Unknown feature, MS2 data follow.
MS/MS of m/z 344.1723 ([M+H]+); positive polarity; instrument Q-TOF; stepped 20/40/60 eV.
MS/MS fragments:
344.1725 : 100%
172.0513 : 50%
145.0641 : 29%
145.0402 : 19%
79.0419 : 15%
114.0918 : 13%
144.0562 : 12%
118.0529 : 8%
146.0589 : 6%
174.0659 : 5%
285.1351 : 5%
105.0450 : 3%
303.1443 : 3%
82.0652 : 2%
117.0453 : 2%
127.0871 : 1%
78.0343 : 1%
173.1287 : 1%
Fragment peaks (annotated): 285.1351 C15H17N4O2+, 174.0659 C9H8N3O+, 172.0513 C9H6N3O+, 144.0562 C8H6N3+, 114.0918 C6H12NO+, 105.0450 C6H5N2+, 79.0419 C5H5N+. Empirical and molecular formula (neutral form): C17H21N5O3. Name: 2-(methoxymethyl)-N-methyl-1-[1-(pyridin-4-yl)-1H-pyrazole-4-carbonyl]pyrrolidine-2-carboxamide. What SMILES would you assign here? CNC(=O)C1(COC)CCCN1C(=O)c1cnn(-c2ccncc2)c1.
